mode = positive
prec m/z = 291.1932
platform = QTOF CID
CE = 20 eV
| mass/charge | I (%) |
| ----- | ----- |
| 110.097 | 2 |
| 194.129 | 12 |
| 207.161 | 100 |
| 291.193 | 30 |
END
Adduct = [M+H]+
Neutral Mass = 290.1855
Candidate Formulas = C14H22N6O (+1.4 ppm), C19H24F2 (+4.5 ppm), C13H27ClN4O (-4.9 ppm), C16H28F2S (-7.1 ppm); 12 CHNOPSFCl formulas within 10 ppm
Formula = C14H22N6O
Precursor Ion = C14H23N6O+
Groups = tertiary amine; piperidine
Smiles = C1CCN(Cc2nc(C)no2)CC1Cn1nc(C)nc1C
